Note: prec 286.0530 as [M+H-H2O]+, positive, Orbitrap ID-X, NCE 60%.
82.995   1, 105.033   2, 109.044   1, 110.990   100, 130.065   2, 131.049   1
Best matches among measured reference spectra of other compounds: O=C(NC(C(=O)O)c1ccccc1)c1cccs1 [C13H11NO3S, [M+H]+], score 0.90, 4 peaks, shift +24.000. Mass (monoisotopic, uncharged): 303.0565. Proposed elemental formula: C15H13NO4S. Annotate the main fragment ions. 110.990 C5H3OS+. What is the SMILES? O=C(NCC(O)c1ccc(-c2ccco2)o1)c1cccs1.
